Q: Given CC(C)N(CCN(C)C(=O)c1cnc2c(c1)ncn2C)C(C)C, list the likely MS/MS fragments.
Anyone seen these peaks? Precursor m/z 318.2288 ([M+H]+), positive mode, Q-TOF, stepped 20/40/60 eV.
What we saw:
major (> 30 %): 132.0566 [C7H6N3+] 160.0515 [C8H6N3O+] 217.1091 [C11H13N4O+]
moderate (5–30 %): 318.2293 [C17H28N5O+]
minor (≤ 5 %): 105.0456
Ion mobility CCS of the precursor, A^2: 180.6
